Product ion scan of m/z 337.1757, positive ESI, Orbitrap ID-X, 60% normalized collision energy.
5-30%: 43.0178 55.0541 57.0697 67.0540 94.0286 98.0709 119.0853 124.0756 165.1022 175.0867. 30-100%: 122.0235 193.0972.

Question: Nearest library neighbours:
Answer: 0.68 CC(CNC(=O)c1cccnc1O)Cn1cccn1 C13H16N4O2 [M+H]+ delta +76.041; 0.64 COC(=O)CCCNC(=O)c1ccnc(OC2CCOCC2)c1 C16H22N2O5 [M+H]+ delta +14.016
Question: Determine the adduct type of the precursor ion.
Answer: [M+H]+
Question: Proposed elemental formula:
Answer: C17H24N2O5
Question: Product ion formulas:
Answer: 193.0972 C10H13N2O2+; 165.1022 C9H13N2O+; 122.0235 C6H4NO2+; 94.0286 C5H4NO+; 67.0540 C5H7+
Question: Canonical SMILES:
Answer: COC(=O)C(NC(=O)c1ccnc(OC2CCOCC2)c1)C(C)C
